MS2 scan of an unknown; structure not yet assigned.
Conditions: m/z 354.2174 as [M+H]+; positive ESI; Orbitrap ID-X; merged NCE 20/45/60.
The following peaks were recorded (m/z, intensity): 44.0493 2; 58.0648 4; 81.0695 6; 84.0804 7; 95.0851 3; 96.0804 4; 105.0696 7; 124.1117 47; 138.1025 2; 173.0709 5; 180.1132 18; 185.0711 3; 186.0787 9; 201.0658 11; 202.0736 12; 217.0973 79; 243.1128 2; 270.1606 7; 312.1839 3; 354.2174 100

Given [M+H]+, one obtains M = 354.2174 - 1.0073 = 353.2101 Da.
Candidates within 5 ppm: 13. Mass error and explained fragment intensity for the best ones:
C21H27N3O2 -0.6 ppm, 100%
C13H29ClFN7O -1.4 ppm, 77%
C14H27N9S -2.5 ppm, 77%
m/z 186.0787 fits C11H10N2O+ from C21H27N3O2 but has no sub-formula in C14H27N9S.
Formula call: C21H27N3O2 | -0.6 ppm | RDBE 10
Product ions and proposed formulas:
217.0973 C12H13N2O2+, loss of C9H15N
202.0736 C11H10N2O2+, loss of C10H18N
201.0658 C11H9N2O2+, loss of C10H19N
186.0787 C11H10N2O+, loss of C10H18NO
124.1117 C8H14N+, loss of C13H14N2O2
Proposed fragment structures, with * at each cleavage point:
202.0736 *N(*)c1ccnc2cc(OC)c(OC)cc12
201.0658 *N(*)c1ccnc2cc(OC)c(OC)cc12
124.1117 *C(*)N1CC2CCCC2C1
Match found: C21H27N3O2 / COc1cc2nccc(N3CC(N4CC5CCCC5C4)C3)c2cc1OC
